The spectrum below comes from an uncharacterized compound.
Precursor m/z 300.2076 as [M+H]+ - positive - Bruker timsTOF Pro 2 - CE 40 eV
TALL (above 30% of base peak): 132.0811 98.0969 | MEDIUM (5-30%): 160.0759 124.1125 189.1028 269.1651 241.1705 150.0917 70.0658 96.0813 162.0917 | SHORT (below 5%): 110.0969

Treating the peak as [M+H]+ leaves a neutral of 300.2076 - 1.0073 = 299.2003 Da.
11 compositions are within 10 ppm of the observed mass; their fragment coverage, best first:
C18H25N3O +1.9 ppm, 100%
C8H23F2N9O +3.2 ppm, 87%
C11H22FN9 +7.0 ppm, 79%
C8H26FN9S -4.2 ppm, 60%
The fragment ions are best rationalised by C18H25N3O (delta +1.9 ppm, RDBE 8).
Top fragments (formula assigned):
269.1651 C17H21N2O+, loss of methylamine (CH5N)
241.1705 C16H21N2+, loss of C2H5NO
189.1028 C11H13N2O+, loss of C7H13N
160.0759 C10H10NO+, loss of C8H16N2
132.0811 C9H10N+, loss of C9H16N2O
124.1125 C8H14N+, loss of C10H12N2O
98.0969 C6H12N+, loss of C12H14N2O
Annotated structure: 2-{9-methyl-3,9-diazabicyclo[4.2.1]nonane-3-carbonyl}-5,6,7,8-tetrahydroquinoline (C18H25N3O), CN1C2CCC1CN(C(=O)c1ccc3c(n1)CCCC3)CC2
